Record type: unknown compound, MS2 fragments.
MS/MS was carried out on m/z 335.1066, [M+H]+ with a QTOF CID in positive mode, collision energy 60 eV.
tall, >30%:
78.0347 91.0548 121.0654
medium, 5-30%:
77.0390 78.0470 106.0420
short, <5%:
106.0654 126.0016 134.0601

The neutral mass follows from [M+H]+ as 335.1066 - 1.0073 = 334.0993 Da.
88 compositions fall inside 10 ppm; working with C16H18N2O4S (+1.8 ppm; RDBE 9).
Given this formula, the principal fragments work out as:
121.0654 C8H9O+, loss of C8H10N2O3S
91.0548 C7H7+, loss of C9H12N2O4S; benzyl/tropylium
78.0470 C6H6+, loss of C10H13N2O4S
78.0347 C5H4N+, loss of C11H15NO4S
77.0390 C6H5+, loss of C10H14N2O4S; phenyl
Fragment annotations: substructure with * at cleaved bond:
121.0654 *Cc1cccc(OC)c1
91.0548 *Cc1cccc(*)c1
78.0470 *c1cccc(*)c1
78.0347 *c1ccccn1
Pretty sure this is COc1cccc(CNC(=O)C(C)S(=O)(=O)c2ccccn2)c1 - formula checks out as C16H18N2O4S.
